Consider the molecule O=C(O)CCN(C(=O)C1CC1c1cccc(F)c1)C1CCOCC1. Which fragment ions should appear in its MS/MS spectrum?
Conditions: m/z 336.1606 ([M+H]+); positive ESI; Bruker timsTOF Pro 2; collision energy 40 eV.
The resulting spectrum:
**major (30-100%)** 135.0611 [C9H8F+]	145.0453 [C10H6F+]	163.0559 [C10H8FO+]
**moderate (5-30%)** 102.0555 [C4H8NO2+]	109.0457 [C7H6F+]	114.0919 [C6H12NO+]	115.0547 [C9H7+]	133.0457 [C9H6F+]	173.0517	174.1126 [C8H16NO3+]
